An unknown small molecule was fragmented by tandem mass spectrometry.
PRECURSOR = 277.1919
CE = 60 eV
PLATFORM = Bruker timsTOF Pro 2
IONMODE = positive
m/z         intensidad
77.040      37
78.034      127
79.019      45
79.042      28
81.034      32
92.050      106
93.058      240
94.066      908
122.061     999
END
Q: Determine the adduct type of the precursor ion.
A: [M+H]+
Q: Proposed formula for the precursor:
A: C16H25N2O2+
Q: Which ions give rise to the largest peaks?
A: 122.061 C7H8NO+, 94.066 C6H8N+, 93.058 C6H7N+
Q: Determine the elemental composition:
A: C16H24N2O2
Q: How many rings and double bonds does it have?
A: 6
Q: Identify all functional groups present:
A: methoxy; secondary amine; pyridine
Q: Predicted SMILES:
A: COc1ccc(CNC2C3CCCOC3C2(C)C)cn1
